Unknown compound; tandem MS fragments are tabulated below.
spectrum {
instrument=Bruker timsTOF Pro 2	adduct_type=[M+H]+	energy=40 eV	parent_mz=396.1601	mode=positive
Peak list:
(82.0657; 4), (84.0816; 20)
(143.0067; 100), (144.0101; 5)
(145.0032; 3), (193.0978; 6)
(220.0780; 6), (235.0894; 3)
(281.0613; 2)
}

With [M+H]+ as the ion type, we get M = 396.1601 - 1.0073 = 395.1528.
Mass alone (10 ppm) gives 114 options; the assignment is C18H23ClFN5O2, error +1.0 ppm, RDBE 9.
So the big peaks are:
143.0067 C7H5ClF+, loss of C11H19N5O2
84.0816 C5H10N+, loss of C13H14ClFN4O2; tetrahydropyridinium (piperidine type)
82.0657 C5H8N+, loss of C13H16ClFN4O2
Assign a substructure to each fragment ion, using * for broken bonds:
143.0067 *Cc1ccc(F)cc1Cl
84.0816 *C1CCNCC1
82.0657 *C1CCNCC1
Assigned: N-[(2-chloro-4-fluorophenyl)methyl]-N-(2-methoxyethyl)-1-(piperidin-4-yl)-1H-1,2,3-triazole-4-carboxamide / C18H23ClFN5O2 / COCCN(Cc1ccc(F)cc1Cl)C(=O)c1cn(C2CCNCC2)nn1
